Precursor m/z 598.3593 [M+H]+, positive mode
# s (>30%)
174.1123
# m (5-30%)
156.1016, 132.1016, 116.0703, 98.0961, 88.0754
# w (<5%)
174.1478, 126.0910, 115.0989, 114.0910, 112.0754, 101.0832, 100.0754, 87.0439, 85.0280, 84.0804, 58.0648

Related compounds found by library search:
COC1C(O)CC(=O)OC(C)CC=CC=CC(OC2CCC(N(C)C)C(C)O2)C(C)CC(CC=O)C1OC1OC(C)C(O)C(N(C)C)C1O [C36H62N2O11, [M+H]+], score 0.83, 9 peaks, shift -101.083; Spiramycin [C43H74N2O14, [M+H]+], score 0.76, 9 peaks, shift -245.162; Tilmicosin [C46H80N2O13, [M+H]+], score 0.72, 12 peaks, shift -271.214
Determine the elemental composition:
C31H51NO10
Total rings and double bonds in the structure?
7
Proposed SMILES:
CC1C(O)CC(=O)OC(CC)C(CO)C=C(C)C=CC(=O)C(C)CC(CC=O)C1OC1OC(C)C(O)C(N(C)C)C1O
What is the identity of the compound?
Mycaminosyltylonolide
Which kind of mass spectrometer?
Orbitrap ID-X
Which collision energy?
30% (normalized)
